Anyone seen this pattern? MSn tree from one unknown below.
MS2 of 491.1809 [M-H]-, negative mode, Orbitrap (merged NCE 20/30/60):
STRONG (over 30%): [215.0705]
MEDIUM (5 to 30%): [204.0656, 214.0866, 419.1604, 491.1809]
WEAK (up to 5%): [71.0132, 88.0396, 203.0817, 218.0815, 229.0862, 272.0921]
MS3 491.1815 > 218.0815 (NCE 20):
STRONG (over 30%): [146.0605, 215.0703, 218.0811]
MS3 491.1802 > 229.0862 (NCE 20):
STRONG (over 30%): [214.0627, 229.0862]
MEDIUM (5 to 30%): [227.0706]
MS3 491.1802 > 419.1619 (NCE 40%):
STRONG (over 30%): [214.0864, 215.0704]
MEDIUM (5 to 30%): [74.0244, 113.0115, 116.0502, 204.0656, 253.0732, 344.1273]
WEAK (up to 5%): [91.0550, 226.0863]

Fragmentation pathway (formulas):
C27H27N2O7- -(C15H15NO4)-> C12H12NO3-
C27H27N2O7- -(C13H14N2O4)-> C14H13O3-
C27H27N2O7- -(C3H4O2)-> C24H23N2O5-
FORMULA	C27H28N2O7
SMILES	Cc1c(OCC(=O)NC(Cc2ccccc2)C(=O)NCCC(=O)O)ccc2c3c(c(=O)oc12)CCC3
NAME	EiM07-17364
